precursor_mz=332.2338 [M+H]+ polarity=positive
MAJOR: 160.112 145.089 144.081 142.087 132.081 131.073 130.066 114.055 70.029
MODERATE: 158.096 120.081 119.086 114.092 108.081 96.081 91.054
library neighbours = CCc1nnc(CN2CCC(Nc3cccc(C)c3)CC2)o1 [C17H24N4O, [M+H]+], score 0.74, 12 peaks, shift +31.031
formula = C19H29N3O2
precursor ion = C19H30N3O2+
smiles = Cc1cccc(NC2CCN(CCC(=O)N3CCOCC3)CC2)c1
instrument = Bruker timsTOF Pro 2
collision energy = 60 eV
ccs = 191.7
